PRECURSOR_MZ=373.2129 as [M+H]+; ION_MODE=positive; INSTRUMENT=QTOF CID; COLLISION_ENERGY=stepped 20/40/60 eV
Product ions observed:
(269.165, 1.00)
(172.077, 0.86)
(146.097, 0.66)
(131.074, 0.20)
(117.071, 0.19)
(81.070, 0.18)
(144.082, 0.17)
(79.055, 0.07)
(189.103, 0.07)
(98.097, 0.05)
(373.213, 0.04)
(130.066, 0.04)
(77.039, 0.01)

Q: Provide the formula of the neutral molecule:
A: C21H28N2O4
Q: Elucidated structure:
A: CCOC(=O)COC1CCC(NC(=O)c2cc3c(C)c(C)ccc3[nH]2)CC1
